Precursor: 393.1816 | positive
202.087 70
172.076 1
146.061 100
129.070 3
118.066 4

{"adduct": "[M+H]+", "candidate_formulas": "C23H24N2O4 (+1.8 ppm), C13H30F2N4O3S2 (+4.0 ppm), C18H30F2N2OS2 (-6.2 ppm); 110 CHNOPSFCl formulas within 10 ppm", "formula": "C23H24N2O4", "rdbe": "13", "groups": "carboxylic acid; amide; benzene ring; pyrrolidine", "smiles": "CCC(=O)N1CCc2cc(C(=O)N3CC(C(=O)O)C(c4ccccc4)C3)ccc21", "name": "(3S,4R)-4-phenyl-1-(1-propanoyl-2,3-dihydro-1H-indole-5-carbonyl)pyrrolidine-3-carboxylic acid", "instrument": "Bruker timsTOF Pro 2", "collision_energy": "40 eV", "ccs": "201.6"}
